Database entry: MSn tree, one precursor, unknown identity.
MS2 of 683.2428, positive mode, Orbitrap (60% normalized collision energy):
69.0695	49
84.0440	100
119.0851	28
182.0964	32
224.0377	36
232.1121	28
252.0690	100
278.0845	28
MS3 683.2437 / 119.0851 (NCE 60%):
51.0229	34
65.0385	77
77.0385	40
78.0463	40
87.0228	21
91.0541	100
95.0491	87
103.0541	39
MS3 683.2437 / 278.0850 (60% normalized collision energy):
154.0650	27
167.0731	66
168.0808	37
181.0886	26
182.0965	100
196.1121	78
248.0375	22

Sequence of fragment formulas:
C35H43N2O8S2+, minus C26H32N2O8S2 gives C9H11+
C35H43N2O8S2+, minus C21H27NO5S gives C14H16NO3S+
ADDUCT	[M+H]+
FORMULA	C35H42N2O8S2
SMILES	CCN1C(=CC=CC=CC=CC2=[N+](CCCCCC(=O)O)c3ccc(S(=O)(=O)O)cc3C2(C)C)C(C)(C)c2cc(S(=O)(=O)[O-])ccc21
